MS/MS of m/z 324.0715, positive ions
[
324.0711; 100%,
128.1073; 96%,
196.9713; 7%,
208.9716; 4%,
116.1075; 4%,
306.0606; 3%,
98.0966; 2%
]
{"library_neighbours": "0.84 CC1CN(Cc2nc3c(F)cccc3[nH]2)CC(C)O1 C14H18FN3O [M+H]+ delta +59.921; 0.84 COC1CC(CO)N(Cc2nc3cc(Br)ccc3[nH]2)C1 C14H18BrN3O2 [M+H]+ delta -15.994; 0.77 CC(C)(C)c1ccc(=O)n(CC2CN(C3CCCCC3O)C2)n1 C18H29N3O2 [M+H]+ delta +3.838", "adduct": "[M+H]+", "formula": "C14H18BrN3O", "neutral_losses": "H2O (water) to 306.0606", "rdbe": "7", "smiles": "CC1CCN(Cc2nc3cc(Br)ccc3[nH]2)CC1O", "instrument": "Bruker timsTOF Pro 2", "collision_energy": "20 eV", "ccs": "168.7"}
